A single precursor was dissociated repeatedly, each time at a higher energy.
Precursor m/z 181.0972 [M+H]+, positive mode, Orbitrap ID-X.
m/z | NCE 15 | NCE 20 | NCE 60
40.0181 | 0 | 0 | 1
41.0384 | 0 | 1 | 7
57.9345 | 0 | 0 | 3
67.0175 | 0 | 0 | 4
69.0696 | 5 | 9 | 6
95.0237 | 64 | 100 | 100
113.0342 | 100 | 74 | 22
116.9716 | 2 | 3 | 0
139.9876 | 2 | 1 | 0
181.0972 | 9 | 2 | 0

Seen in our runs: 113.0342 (C4H5N2O2+) tops the low-energy scan, 95.0237 (C4H3N2O+) tops the high-energy scan.
- Key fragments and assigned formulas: 113.0342 C4H5N2O2+, 95.0237 C4H3N2O+
- Molecular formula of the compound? C9H12N2O2
- Suggested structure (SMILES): c1cnn(C2CCCC2)c1C(=O)O
